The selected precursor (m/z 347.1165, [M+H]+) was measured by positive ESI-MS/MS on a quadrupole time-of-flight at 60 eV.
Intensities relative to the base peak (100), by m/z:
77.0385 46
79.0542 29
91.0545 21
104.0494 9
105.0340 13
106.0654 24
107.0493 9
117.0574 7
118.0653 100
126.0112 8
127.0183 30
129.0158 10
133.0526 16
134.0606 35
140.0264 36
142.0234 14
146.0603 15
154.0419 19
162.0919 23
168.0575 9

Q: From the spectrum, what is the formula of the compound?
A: C18H19ClN2O3
Q: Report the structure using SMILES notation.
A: CCN(C(=O)COc1cccc(C(=O)NC)c1)c1ccccc1Cl
